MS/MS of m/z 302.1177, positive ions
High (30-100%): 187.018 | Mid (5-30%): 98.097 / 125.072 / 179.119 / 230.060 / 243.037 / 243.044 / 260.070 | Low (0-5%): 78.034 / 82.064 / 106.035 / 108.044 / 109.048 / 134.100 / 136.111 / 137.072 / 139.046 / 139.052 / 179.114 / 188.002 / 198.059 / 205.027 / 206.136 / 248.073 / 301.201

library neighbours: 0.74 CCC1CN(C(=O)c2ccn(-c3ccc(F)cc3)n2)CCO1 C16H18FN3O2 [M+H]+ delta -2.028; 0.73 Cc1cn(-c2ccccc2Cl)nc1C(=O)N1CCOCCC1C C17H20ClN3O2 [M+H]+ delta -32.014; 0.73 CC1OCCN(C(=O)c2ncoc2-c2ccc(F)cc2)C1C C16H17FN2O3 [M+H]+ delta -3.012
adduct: [M+H]+
neutral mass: 301.1096
formula: C12H19N3O4S
fragments: 260.070 C9H14N3O4S+; 243.044 C9H11N2O4S+; 230.060 C8H12N3O3S+; 187.018 C6H7N2O3S+; 125.072 C6H9N2O+; 98.097 C6H12N+
smiles: Cn1cc(S(=O)(=O)N(CCO)C2CCC2)cc1C(N)=O
instrument: Bruker timsTOF Pro 2
collision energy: 20 eV
ccs: 166.1
